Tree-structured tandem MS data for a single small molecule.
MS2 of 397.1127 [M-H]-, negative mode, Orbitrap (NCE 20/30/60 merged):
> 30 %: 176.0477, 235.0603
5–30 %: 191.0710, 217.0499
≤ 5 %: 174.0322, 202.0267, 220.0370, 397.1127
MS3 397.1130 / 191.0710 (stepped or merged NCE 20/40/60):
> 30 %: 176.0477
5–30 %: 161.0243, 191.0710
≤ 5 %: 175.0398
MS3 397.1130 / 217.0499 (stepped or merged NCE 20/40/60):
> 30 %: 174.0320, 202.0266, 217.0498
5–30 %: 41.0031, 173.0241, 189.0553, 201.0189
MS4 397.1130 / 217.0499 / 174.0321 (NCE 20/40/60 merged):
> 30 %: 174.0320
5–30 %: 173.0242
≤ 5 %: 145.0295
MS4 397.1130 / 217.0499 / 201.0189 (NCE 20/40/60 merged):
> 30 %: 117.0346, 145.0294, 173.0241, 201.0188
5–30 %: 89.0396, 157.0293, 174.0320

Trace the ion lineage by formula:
C18H21O10-, minus C7H10O7 gives C11H11O3-
C18H21O10-, minus C6H12O6 gives C12H9O4-, minus C2H3O gives C10H6O3-
C18H21O10-, minus C6H12O6 gives C12H9O4-, minus CH4 gives C11H5O4-
{"formula": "C18H22O10", "class": "Organic oxygen compounds > Organooxygen compounds > Carbohydrates and carbohydrate conjugates", "smiles": "COc1cc2occc2c(OC2OC(CO)C(O)C(O)C2O)c1CCC(=O)O"}
